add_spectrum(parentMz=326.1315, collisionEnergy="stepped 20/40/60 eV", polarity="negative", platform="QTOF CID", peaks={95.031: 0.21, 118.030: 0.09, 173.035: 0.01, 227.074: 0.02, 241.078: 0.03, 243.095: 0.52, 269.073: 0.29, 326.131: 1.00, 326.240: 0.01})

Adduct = [M-H]-
Neutral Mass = 327.1383
Candidate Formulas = C11H18FN9S (-0.7 ppm), C18H18FN3O2 (+1.4 ppm), C21H17N3O (+4.9 ppm); 40 CHNOPSFCl formulas within 10 ppm
Formula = C18H18FN3O2
Precursor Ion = C18H17FN3O2-
Fragments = 269.073 C15H10FN2O2-, 243.095 C14H12FN2O-, 241.078 C14H10FN2O-, 118.030 C7H4NO-, 95.031 C6H4F-
Smiles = O=C(NCc1cccc(NC(=O)c2ccc(F)cc2)c1)NC1CC1
